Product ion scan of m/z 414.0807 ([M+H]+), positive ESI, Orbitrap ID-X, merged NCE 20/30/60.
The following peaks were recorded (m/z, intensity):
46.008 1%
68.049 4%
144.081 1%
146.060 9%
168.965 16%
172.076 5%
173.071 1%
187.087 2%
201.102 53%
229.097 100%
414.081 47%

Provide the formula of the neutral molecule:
C20H20BrN3O2
SMILES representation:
Cc1cccc2c(=O)n(C)c(CCC(=O)NCc3ccc(Br)cc3)nc12
Title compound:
N-[(4-BROMOPHENYL)METHYL]-3-(3,8-DIMETHYL-4-OXO-3,4-DIHYDROQUINAZOLIN-2-YL)PROPANAMIDE
